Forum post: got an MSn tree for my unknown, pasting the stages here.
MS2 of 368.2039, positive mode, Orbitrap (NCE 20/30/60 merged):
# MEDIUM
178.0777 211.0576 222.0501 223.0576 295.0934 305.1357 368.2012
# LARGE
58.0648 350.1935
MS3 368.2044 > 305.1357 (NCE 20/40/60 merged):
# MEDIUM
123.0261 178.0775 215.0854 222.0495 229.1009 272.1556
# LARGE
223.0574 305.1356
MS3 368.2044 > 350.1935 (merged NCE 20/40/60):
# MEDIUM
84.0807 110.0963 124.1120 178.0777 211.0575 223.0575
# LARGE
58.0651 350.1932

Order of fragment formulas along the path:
C23H30NOS+ -(C2H9NO)-> C21H21S+
C23H30NOS+ -(H2O)-> C23H28NS+
Adduct: [M+H]+. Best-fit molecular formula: C23H29NOS. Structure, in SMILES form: CN(C)CC1CCCCC1C1(O)c2ccccc2CSc2ccccc21. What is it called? 11-)2-)(dimethylamino)methyl(cyclohexyl(-6H-benzo)c()1(benzothiepin-11-ol.
